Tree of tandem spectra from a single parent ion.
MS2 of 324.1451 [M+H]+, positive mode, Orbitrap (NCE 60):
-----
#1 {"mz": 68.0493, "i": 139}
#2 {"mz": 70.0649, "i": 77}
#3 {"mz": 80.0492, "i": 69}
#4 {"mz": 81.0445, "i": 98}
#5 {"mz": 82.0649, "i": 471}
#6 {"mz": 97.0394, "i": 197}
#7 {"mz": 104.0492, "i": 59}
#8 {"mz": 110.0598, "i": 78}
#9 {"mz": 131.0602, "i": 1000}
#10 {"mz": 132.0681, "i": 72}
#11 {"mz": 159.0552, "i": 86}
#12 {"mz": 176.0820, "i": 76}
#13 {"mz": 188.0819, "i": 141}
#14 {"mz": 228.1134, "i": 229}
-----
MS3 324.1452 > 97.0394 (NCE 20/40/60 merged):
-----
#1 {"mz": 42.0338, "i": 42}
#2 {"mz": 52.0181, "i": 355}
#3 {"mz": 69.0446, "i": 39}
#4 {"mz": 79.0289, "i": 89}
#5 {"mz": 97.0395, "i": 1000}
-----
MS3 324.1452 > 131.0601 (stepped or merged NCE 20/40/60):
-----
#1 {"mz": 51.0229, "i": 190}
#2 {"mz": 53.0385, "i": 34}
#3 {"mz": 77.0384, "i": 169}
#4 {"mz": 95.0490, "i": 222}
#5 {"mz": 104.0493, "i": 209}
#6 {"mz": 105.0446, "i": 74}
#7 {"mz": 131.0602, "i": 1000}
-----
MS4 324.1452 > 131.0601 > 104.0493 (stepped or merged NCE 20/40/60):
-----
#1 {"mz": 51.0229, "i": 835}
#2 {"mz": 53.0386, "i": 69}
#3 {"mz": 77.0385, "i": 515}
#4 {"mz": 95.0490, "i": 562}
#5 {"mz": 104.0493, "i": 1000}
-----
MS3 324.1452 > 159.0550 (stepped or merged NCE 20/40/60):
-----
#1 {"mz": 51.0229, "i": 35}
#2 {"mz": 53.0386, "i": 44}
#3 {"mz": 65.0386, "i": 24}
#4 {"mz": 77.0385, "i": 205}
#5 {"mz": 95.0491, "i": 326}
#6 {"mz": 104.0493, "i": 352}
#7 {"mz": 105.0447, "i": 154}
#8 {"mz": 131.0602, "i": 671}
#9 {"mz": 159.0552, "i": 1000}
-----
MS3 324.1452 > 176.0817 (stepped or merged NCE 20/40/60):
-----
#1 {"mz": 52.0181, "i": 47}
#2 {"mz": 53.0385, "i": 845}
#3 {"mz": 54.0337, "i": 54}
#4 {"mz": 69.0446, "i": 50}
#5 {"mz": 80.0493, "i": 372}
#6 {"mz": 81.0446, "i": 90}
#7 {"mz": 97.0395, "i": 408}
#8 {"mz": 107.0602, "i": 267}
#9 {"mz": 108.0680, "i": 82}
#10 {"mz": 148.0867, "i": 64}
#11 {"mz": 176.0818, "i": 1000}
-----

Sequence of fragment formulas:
C17H18N5O2+ -(C13H13N3O)-> C4H5N2O+
C17H18N5O2+ -(C9H11N3O2)-> C8H7N2+ -(CHN)-> C7H6N+
C17H18N5O2+ -(C8H11N3O)-> C9H7N2O+
C17H18N5O2+ -(C8H8N2O)-> C9H10N3O+
{"formula": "C17H17N5O2", "smiles": "O=C(Cn1cnc2ccccc21)N1CCC(Oc2cnccn2)C1"}
